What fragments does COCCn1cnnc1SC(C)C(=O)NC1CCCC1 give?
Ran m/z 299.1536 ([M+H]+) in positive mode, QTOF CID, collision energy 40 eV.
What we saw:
m/z	69.070	72.044	84.081	101.004	104.017	112.112	128.028	128.082	154.044	172.079	186.070	188.065	213.081	214.065	216.061
RelativeIntensity	11	4	7	3	10	60	30	4	100	3	52	3	4	39	3
ann	C5H9+	C3H6NO+	C5H10N+	C4H5OS+	C3H6NOS+	C7H14N+	C4H6N3S+	C5H10N3O+	C6H8N3S+	C8H14NOS+	C7H12N3OS+	-	C8H13N4OS+	C8H12N3O2S+	-
